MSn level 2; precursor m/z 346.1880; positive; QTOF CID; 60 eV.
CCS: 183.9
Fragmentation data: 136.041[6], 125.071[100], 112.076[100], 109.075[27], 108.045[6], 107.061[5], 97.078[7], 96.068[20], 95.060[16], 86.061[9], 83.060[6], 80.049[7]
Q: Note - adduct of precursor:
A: [M+H]+
Q: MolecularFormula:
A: C17H23N5O3
Q: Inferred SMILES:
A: CN1CCOC(CNC(=O)c2conc2C2CC2)C1c1ccnn1C
